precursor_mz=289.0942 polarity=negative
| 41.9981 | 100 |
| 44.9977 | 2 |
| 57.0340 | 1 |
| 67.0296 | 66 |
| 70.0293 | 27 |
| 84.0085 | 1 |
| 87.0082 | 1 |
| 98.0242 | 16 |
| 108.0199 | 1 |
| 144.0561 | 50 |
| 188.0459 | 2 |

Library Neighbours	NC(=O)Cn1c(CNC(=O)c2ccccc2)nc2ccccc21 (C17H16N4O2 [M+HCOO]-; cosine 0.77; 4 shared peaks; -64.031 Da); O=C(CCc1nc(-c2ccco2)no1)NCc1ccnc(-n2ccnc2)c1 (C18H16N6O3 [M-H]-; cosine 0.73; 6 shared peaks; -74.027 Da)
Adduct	[M-H]-
Formula	C13H14N4O4
Smiles	CC(O)(CNC(=O)c1ccc(-n2ccnc2)nc1)C(=O)O
Instrument	Orbitrap ID-X
Collision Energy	NCE 60%
